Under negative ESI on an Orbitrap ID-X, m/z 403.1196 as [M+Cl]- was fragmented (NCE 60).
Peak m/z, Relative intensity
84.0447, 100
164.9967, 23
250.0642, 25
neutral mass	368.1503
formula	C18H25ClN2O4
precursor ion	C18H25Cl2N2O4-
fragments	250.0642 C13H13ClNO2-
smiles	COC(=O)CCCNC(=O)C(CC(C)C)NC(=O)c1ccc(Cl)cc1
